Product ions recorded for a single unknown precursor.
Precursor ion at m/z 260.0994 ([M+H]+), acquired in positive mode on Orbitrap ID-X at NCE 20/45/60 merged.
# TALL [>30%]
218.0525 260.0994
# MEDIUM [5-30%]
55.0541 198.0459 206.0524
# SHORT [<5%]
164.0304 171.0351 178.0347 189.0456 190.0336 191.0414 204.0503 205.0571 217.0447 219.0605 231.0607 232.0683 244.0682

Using [M+H]+, the arithmetic 260.0994 - 1.0073 gives 259.0921 Da for M.
How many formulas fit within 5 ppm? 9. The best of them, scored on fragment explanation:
C8H19ClFN3OS -0.1 ppm, 95%
C14H11F2N3 +0.1 ppm, 97%
C7H19FN3O2PS +0.6 ppm, 94%
C9H17N5S2 -1.6 ppm, 77%
C6H15F2N5O2S +2.6 ppm, 93%
C14H11F2N3 explains the most fragment signal, so it is taken as the formula (+0.1 ppm, 10 rings plus double bonds).
Proposed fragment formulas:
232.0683 C12H8F2N3+, loss of ethylene (C2H4)
218.0525 C11H6F2N3+, loss of C3H6
206.0524 C10H6F2N3+, loss of C4H6
204.0503 C11H6F2N2+, loss of C3H6N
198.0459 C11H5FN3+, loss of C3H7F
191.0414 C10H5F2N2+, loss of C4H7N
171.0351 C10H4FN2+, loss of C4H8FN
55.0541 C4H7+, loss of C10H5F2N3
Q: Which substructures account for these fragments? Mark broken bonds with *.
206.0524 *N(*)c1c(C#N)cnc2c(F)cc(F)cc12
191.0414 *c1c(C#N)cnc2c(F)cc(F)cc12
55.0541 *CCCC*
The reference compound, N#Cc1cnc2c(F)cc(F)cc2c1N1CCCC1, has the formula C14H11F2N3.
